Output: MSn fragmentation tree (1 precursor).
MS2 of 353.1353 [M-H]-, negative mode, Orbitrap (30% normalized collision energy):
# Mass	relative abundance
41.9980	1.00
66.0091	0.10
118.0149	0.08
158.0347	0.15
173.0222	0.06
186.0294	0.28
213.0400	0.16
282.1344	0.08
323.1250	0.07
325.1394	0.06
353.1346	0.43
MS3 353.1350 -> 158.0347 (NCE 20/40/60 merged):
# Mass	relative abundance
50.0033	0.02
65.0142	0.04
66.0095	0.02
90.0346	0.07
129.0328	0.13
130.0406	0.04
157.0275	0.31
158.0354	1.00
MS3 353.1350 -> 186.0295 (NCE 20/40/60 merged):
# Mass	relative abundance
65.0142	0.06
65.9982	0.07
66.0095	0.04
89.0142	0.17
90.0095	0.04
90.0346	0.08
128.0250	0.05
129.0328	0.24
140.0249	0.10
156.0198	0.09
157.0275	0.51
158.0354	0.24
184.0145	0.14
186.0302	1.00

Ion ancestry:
C17H17N6O3- -(C11H15O3)-> C6H2N6-
MolecularFormula: C17H18N6O3
Top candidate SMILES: CC1CCCN(c2nc3nonc3nc2Nc2ccc3c(c2)OCO3)C1
